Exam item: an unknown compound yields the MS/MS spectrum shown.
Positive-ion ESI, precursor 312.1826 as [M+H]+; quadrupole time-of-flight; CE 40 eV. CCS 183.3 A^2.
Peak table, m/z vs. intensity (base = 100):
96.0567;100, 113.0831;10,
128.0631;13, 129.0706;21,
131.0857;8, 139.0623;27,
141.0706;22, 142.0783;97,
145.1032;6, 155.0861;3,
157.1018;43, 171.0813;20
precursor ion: C17H22N5O+
formula: C17H21N5O
rdbe: 10
groups: urea, benzene ring
smiles: Cc1cccc(C2=CCN(C(=O)NCc3ncn(C)n3)CC2)c1
